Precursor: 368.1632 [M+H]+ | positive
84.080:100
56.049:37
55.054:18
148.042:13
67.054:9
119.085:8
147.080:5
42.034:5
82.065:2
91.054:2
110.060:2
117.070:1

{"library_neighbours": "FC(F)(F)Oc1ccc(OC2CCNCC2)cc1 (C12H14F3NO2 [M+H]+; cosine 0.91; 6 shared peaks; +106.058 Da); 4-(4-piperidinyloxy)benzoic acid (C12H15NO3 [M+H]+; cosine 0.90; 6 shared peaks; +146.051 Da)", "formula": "C17H25N3O4S", "smiles": "CNS(=O)(=O)C1CCN(C(=O)NC2COc3c(C)cccc3C2)CC1", "instrument": "Orbitrap ID-X", "collision_energy": "60% (normalized)"}
